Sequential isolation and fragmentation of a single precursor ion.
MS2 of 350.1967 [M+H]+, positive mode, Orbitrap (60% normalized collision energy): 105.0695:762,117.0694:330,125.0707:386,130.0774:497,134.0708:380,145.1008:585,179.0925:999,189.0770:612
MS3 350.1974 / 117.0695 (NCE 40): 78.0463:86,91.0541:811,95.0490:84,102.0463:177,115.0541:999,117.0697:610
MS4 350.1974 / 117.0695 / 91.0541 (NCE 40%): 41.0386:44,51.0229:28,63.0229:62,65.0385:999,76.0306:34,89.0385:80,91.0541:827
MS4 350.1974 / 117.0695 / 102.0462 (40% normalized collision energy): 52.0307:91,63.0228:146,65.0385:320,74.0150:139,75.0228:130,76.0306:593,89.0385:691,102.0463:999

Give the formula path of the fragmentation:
C20H24N5O+, minus C11H15N5O gives C9H9+, minus C2H2 gives C7H7+
C20H24N5O+, minus C11H15N5O gives C9H9+, minus CH3 gives C8H6+
Formula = C20H23N5O
Smiles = Cc1cc(C)n2nc(CC(=O)N3CCCC3c3ccccc3C)nc2n1
